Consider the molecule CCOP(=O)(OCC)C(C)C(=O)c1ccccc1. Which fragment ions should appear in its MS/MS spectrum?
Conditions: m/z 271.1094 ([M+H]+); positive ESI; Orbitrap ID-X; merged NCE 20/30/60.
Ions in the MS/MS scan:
57.0333, 3 / 91.0539, 10 / 98.9839, 34 / 105.0331, 10 / 109.0046, 58
115.0539, 35 / 117.0697, 52 / 136.9997, 12 / 159.0204, 9 / 197.0361, 19
215.0468, 100 / 225.0674, 5 / 243.0781, 42 / 271.1096, 16
